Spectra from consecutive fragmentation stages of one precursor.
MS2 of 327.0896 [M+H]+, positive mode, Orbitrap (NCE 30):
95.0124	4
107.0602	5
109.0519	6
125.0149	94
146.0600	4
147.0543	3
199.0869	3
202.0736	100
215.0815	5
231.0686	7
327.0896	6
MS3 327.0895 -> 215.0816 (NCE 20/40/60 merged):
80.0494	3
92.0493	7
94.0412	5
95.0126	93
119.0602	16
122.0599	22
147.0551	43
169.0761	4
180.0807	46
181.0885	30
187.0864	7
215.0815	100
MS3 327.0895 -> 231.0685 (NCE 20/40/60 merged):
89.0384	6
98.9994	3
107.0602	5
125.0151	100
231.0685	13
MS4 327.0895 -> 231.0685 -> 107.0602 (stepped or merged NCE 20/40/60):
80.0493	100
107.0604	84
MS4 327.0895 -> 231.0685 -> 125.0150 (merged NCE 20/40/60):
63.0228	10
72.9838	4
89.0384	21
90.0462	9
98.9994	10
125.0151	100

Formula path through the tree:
C18H16ClN2O2+ -(C6H5Cl)-> C12H11N2O2+
C18H16ClN2O2+ -(C5H4O2)-> C13H12ClN2+ -(C7H5Cl)-> C6H7N2+
C18H16ClN2O2+ -(C5H4O2)-> C13H12ClN2+ -(C6H6N2)-> C7H6Cl+
Q: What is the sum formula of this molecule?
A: C18H15ClN2O2
Q: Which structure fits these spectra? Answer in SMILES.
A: O=C(Nc1ccc(NCc2ccc(Cl)cc2)cc1)c1ccco1
